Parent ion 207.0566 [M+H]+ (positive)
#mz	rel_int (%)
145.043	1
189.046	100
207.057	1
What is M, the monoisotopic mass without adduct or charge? 206.0492. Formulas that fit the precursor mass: C10H7FN2O2 (+0.8 ppm), C12H11ClO (-2.5 ppm), C5H10F4N2S (-3.7 ppm); 7 CHNOPSFCl formulas within 5 ppm. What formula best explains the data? C10H7FN2O2. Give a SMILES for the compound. O=C(O)c1c(F)cccc1-n1cccn1. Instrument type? Orbitrap ID-X. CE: 20% (normalized).
